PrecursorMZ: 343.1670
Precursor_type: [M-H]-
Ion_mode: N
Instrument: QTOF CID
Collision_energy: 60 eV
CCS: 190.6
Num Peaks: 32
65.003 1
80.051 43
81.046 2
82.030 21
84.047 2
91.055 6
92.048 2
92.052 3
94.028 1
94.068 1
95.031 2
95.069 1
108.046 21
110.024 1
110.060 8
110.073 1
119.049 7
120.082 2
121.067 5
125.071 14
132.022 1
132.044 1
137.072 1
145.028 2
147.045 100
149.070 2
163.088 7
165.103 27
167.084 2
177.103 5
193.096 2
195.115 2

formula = C19H24N2O4
smiles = C1CC1NC(=O)C1CC2OCCC2N1C(=O)Cc1ccc(C)c(O)c1
